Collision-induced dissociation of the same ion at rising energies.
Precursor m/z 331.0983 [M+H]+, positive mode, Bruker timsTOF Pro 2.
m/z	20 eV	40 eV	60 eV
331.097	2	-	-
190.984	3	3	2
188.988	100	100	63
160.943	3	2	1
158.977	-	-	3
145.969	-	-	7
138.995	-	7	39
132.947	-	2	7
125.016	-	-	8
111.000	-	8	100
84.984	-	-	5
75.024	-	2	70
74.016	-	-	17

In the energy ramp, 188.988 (C8H7Cl2O+) starts as the base peak and 111.000 (C6H4Cl+) ends as it.
1. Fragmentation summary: 188.988 C8H7Cl2O+, 138.995 C7H4ClO+, 111.000 C6H4Cl+
2. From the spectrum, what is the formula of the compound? C15H20Cl2N2O2
3. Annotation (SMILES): COc1cc(Cl)c(CNC2CCN(C(C)=O)CC2)cc1Cl
